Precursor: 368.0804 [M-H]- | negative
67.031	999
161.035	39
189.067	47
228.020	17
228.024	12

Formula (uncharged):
C19H16ClN3O3
Fragment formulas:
189.067 C10H9N2O2-; 67.031 C3H3N2-
functional_groups:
ester, amide, benzene ring, imidazole, aryl chloride
Structure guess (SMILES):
CCOC(=O)c1ccc(-n2ccnc2)c(NC(=O)c2ccc(Cl)cc2)c1
Instrument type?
Bruker timsTOF Pro 2
Which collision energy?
40 eV
CCS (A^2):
191.3
